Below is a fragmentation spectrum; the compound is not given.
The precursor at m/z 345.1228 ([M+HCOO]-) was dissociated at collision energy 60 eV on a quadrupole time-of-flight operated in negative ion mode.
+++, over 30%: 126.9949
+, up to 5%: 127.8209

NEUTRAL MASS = 300.1241
FORMULA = C14H21ClN2O3
GROUPS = alcohol; urea; benzene ring; aryl chloride
SMILES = CC(CNC(=O)NCC(C)(C)O)Oc1cccc(Cl)c1
